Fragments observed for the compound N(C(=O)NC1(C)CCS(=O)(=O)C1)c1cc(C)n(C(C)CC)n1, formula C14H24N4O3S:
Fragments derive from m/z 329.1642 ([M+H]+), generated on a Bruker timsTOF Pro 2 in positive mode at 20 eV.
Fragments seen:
MZ	98.072	124.051	150.059	154.134	180.114	197.140	329.165
Abundance	36	86	32	454	625	37	1000
label	C4H8N3+	C5H6N3O+	C5H12NO2S+	C8H16N3+	C9H14N3O+	C9H17N4O+	C14H25N4O3S+
CCS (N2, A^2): 178.3
